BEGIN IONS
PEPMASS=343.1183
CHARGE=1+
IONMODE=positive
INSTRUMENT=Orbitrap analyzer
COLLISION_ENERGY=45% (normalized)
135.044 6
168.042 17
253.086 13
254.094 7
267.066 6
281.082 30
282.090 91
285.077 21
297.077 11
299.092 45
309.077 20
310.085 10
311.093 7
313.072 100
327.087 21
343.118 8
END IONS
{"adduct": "[M+H]+", "formula": "C19H18O6", "smiles": "COc1ccc(-c2cc(=O)c3c(OC)c(OC)c(OC)cc3o2)cc1", "name": "Scutellarein tetramethyl ether", "reported_from": "Orthosiphon grandiflorus, Orthosiphon aristatus, Citrus reticulata, Citrus deliciosa and 4 more"}
